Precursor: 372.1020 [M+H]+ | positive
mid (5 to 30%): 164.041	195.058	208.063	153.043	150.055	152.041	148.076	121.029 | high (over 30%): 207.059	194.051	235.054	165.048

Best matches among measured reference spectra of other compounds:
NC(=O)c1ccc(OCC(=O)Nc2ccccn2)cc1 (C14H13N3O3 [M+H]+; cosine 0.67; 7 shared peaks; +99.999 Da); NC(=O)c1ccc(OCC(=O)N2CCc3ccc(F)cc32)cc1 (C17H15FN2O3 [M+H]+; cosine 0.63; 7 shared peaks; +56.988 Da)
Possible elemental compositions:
C18H17N3O4S (+2.0 ppm), C10H22ClN7O2S2 (-4.8 ppm), C19H18NO5P (+6.6 ppm); 123 CHNOPSFCl formulas within 10 ppm
Identify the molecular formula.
C18H17N3O4S
Propose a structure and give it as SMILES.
Cc1cc(-c2csc(NC(=O)COc3ccc(C(N)=O)cc3)n2)c(C)o1
Which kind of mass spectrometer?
Bruker timsTOF Pro 2
Energy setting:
40 eV
CCS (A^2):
196.5
